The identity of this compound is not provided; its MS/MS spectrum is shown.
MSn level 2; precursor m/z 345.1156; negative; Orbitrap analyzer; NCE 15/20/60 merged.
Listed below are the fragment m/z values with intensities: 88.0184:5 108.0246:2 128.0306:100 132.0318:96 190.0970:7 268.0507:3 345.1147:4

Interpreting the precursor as [M-H]- gives M = 345.1156 + 1.0073, i.e. 346.1229 Da.
Of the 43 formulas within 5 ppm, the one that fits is C17H16F2N4O2 (-3.6 ppm, RDBE 11).
How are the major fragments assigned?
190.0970 C10H12N3O-, loss of C7H3F2NO
132.0318 C7H4N2O-, loss of C10H11F2N2O
128.0306 C6H4F2N-, loss of C11H11N3O2
88.0184 C6H2N-, loss of C11H13F2N3O2
Interpreted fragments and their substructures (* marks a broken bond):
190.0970 *Nc1ccc2onc(CN(C)C)c2c1
132.0318 *Nc1ccc2onc(*)c2c1
128.0306 *Nc1c(F)cccc1F
The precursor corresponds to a C17H16F2N4O2 species with structure CN(C)Cc1noc2ccc(NC(=O)Nc3c(F)cccc3F)cc12.
